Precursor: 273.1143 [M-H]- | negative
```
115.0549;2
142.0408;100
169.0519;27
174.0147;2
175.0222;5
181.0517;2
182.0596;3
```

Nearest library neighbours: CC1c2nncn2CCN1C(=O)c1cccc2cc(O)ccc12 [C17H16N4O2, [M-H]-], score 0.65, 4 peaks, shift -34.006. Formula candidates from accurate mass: C13H19FO5 (-0.3 ppm), C11H21F3O2S (+0.5 ppm), C17H14N4 (-1.0 ppm), C7H20FN4O4P (+3.5 ppm), C16H18O4 (+3.9 ppm); 12 CHNOPSFCl formulas within 5 ppm. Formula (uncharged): C17H14N4. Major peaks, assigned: 169.0519 C9H5N4-, 142.0408 C8H4N3-. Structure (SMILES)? N#Cc1ccc2ncnc(NCCc3ccccc3)c2c1. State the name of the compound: Senexin A. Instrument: Orbitrap ID-X. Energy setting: 60% (normalized).
